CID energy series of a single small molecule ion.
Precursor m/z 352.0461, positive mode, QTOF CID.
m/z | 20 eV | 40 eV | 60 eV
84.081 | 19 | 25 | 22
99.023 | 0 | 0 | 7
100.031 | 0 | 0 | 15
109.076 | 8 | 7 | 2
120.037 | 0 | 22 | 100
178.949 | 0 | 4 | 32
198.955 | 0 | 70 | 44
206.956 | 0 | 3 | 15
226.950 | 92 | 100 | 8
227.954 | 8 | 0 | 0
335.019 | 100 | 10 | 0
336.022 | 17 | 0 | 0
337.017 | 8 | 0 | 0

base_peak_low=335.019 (C15H13BrFN2O+); base_peak_high=120.037 (C8H5F+)
Identify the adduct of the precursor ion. [M+H]+. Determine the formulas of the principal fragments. 335.019 C15H13BrFN2O+, 198.955 C8H5BrF+, 178.949 C8H4Br+, 120.037 C8H5F+, 84.081 C5H10N+. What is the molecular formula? C15H15BrFN3O. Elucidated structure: NC1(c2noc(C=Cc3cc(Br)ccc3F)n2)CCCC1.
